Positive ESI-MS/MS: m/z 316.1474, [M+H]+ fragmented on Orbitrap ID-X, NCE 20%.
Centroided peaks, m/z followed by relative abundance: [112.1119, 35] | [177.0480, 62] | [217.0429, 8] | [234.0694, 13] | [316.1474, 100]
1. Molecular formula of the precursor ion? C17H22N3OS+
2. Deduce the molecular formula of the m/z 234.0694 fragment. C11H12N3OS+
3. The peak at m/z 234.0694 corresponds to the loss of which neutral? C6H10
4. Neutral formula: C17H21N3OS
5. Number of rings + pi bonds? 9
6. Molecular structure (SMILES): O=C(CNC1CCCCC1)Nc1nc(-c2ccccc2)cs1
